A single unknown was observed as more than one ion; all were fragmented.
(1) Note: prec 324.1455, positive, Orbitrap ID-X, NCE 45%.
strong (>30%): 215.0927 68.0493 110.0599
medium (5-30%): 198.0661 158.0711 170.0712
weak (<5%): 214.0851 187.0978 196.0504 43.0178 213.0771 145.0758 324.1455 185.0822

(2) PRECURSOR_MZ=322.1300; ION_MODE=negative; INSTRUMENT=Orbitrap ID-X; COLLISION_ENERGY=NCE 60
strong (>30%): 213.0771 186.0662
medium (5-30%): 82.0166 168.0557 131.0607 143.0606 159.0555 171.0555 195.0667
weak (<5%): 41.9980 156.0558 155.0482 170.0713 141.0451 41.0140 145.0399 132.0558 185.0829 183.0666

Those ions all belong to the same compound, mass 323.1382 from 324.1455 as [M+H]+, 323.1373 from 322.1300 as [M-H]-.
{"formula": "C17H17N5O2", "fragments": "from the [M-H]- precursor, 213.0771 C11H9N4O-; 186.0662 C10H8N3O-; 168.0557 C10H6N3-; 143.0606 C9H7N2-; 131.0607 C8H7N2-", "smiles": "Cc1noc(C)c1CN1CC(O)=C(c2nc3ccccc3[nH]2)C1=N"}
